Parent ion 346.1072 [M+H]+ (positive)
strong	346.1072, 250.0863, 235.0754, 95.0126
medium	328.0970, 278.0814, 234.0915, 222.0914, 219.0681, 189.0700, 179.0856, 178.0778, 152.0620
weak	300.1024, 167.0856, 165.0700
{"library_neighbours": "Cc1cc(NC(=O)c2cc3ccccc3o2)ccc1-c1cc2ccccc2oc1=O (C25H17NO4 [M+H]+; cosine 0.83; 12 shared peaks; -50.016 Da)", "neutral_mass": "345.1001", "formula": "C21H15NO4", "precursor_ion": "C21H16NO4+", "fragments": "250.0863 C16H12NO2+; 235.0754 C16H11O2+; 234.0915 C16H12NO+; 178.0778 C14H10+; 95.0126 C5H3O2+", "smiles": "Cc1cc(NC(=O)c2ccco2)ccc1-c1cc2ccccc2oc1=O", "instrument": "Orbitrap ID-X, MSn scans merged into one pseudo-MS2", "collision_energy": "NCE 20/40/45/60 merged"}
